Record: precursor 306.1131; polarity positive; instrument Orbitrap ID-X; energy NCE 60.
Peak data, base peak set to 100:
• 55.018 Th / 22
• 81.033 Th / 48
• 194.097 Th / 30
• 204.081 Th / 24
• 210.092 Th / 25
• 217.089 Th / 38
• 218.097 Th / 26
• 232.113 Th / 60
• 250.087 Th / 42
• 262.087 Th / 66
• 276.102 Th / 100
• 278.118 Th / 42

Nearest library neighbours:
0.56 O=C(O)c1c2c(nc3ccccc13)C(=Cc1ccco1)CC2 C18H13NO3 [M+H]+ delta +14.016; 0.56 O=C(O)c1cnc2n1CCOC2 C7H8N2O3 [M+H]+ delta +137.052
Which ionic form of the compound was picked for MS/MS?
[M+H]+
Which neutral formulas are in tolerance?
C12H21ClN3O2P (-0.5 ppm), C14H18F3NOS (-1.0 ppm), C19H15NO3 (+2.1 ppm), C17H17F2NS (+2.8 ppm); 23 CHNOPSFCl formulas within 5 ppm
What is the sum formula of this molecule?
C19H15NO3
Precursor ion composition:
C19H16NO3+
Assigned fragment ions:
278.118 C18H16NO2+; 276.102 C18H14NO2+; 262.087 C17H12NO2+; 250.087 C16H12NO2+; 232.113 C17H14N+
Molecular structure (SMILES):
c1ccc2c(C(=O)O)c3c(nc2c1)C(=Cc1ccco1)CCC3
